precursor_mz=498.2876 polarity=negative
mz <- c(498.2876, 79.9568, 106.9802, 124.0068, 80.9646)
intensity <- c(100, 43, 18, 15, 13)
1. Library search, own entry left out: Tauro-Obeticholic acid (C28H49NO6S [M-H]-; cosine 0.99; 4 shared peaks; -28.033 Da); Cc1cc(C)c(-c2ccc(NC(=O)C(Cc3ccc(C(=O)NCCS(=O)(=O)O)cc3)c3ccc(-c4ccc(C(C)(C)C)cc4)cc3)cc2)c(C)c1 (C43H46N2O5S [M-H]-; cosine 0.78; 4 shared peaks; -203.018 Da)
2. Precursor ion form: [M-H]-
3. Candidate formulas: C21H39FN9O2P (+0.1 ppm), C24H44F3NO4S (+1.1 ppm), C27H41ClF3N3 (+1.5 ppm), C24H48Cl2FN3S (+3.8 ppm), C26H45NO6S (-3.8 ppm); 50 CHNOPSFCl formulas within 5 ppm
4. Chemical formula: C26H45NO6S
5. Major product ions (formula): 124.0068 C2H6NO3S-, 106.9802 C2H3O3S-, 79.9568 O3S-
6. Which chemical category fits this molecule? Lipids and lipid-like molecules > Steroids and steroid derivatives > Bile acids, alcohols and derivatives
7. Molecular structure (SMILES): CC(CCC(=O)NCCS(=O)(=O)O)C1CCC2C3C(O)CC4CC(O)CCC4(C)C3CCC12C
8. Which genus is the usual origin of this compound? Homo
9. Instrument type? Orbitrap ID-X
10. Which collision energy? NCE 20/60/75 merged
